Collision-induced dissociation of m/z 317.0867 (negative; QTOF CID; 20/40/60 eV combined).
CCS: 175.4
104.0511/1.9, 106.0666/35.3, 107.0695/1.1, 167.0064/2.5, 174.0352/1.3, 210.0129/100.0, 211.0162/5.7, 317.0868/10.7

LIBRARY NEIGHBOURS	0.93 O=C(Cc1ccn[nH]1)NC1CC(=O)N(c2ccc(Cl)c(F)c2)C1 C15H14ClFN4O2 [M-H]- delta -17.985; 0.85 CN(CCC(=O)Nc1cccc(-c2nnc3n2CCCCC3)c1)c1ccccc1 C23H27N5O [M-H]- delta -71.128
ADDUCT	[M-H]-
FORMULA	C17H16ClFN2O
PRECURSOR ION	C17H15ClFN2O-
FRAGMENTS	210.0129 C10H6ClFNO-, 106.0666 C7H8N-
SMILES	CC(C(=O)NC1CC1c1ccc(Cl)c(F)c1)c1ccncc1
